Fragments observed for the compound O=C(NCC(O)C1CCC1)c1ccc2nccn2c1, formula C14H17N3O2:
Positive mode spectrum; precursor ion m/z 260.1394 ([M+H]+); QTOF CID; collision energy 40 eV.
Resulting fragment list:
tall (30-100%): [117.0453 [C7H5N2+] / 118.0530 [C7H6N2+] / 214.0982 [C12H12N3O+] / 232.1082 [C12H14N3O2+]]
medium (5-30%): [147.0555 [C8H7N2O+] / 162.0669 [C8H8N3O+] / 173.0590 / 174.0661 [C9H8N3O+] / 186.1030 [C11H12N3+] / 196.0872 [C12H10N3+] / 199.0747]
